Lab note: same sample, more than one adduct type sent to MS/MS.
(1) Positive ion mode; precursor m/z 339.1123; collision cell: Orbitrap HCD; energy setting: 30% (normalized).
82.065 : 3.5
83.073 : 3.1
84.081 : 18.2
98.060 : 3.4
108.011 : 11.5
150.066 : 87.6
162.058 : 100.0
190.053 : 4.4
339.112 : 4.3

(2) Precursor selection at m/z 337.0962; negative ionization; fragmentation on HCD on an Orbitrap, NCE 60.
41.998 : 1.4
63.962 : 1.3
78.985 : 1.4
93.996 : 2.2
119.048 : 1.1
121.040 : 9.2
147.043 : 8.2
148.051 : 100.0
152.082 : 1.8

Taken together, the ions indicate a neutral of 338.1050 from 339.1123 as [M+H]+, 338.1035 from 337.0962 as [M-H]-.
Give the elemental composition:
C14H18N4O4S
Main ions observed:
from the [M-H]- precursor, 148.051 C7H6N3O-; 147.043 C7H5N3O-; 121.040 C6H5N2O-
Connectivity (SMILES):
Cc1ccc(-c2noc(C3CCN(S(C)(=O)=O)CC3)n2)c(=O)[nH]1
